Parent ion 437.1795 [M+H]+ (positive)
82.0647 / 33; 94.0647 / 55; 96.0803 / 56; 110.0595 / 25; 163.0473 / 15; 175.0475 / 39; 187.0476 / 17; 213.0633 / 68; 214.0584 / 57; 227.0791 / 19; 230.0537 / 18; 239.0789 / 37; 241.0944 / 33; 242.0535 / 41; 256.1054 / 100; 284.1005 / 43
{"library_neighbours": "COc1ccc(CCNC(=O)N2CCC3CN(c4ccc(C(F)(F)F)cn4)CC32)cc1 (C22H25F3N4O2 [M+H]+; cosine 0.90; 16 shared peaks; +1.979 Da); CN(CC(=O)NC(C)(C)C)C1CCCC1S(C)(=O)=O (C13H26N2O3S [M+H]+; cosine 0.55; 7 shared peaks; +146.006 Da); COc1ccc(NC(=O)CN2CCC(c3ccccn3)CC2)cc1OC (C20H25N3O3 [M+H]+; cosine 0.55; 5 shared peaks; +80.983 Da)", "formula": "C21H23F3N4O3", "precursor_ion": "C21H24F3N4O3+", "fragments": "284.1005 C13H13F3N3O+; 256.1054 C12H13F3N3+; 213.0633 C10H8F3N2+; 96.0803 C6H10N+; 94.0647 C6H8N+", "smiles": "COc1cccc(NC(=O)N2CCC3CN(c4ccc(C(F)(F)F)cn4)CC32)c1OC", "instrument": "Orbitrap ID-X", "collision_energy": "NCE 60%"}
